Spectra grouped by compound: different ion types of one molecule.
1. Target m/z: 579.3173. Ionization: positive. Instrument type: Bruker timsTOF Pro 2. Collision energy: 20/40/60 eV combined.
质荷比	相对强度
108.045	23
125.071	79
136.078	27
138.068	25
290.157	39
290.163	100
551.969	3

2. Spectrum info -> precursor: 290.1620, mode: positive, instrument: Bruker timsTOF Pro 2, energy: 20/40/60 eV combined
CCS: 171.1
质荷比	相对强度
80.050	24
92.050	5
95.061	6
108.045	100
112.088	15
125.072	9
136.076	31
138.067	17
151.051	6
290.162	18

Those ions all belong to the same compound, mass 289.1550 from 579.3173 as [2M+H]+, 289.1547 from 290.1620 as [M+H]+.
formula	C14H19N5O2
fragments	from the [2M+H]+ precursor, 290.163 C14H20N5O2+; 136.078 C8H10NO+; 125.071 C6H9N2O+; 108.045 C6H6NO+
smiles	CCOc1ncccc1CNC(=O)Nc1c(C)n[nH]c1C
name	3-(3,5-dimethyl-1H-pyrazol-4-yl)-1-[(2-ethoxypyridin-3-yl)methyl]urea
